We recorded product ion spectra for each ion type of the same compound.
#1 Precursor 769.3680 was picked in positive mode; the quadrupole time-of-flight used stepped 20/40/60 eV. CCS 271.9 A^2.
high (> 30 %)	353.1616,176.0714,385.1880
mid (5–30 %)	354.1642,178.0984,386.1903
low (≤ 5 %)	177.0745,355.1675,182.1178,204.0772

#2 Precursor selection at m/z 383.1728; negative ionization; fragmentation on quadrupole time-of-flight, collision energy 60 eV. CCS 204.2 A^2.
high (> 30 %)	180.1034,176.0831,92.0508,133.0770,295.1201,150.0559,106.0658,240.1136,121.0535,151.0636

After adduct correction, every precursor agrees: 384.1804 from 769.3680 as [2M+H]+, 384.1801 from 383.1728 as [M-H]-.
Anyone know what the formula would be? C20H24N4O4
Can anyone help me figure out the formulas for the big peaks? from the [2M+H]+ precursor, 353.1616 C19H21N4O3+, 182.1178 C10H16NO2+, 178.0984 C9H12N3O+, 176.0714 C10H10NO2+
Resolved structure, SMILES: CCCc1c(C(=O)Nc2cccc(N3CCNC3=O)c2)[nH]c(C)c1C(=O)OC
What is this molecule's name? methyl 2-methyl-5-{[3-(2-oxoimidazolidin-1-yl)phenyl]carbamoyl}-4-propyl-1H-pyrrole-3-carboxylate
